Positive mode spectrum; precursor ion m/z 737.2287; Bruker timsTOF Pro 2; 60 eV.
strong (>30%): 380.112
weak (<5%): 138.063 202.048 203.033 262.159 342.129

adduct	[2M+Na]+
formula	C19H19NO6
fragments	203.033 C11H7O4+, 202.048 C9H9NNaO3+
smiles	COc1cccc(C(CC(=O)O)NC(=O)C2COc3ccccc3O2)c1
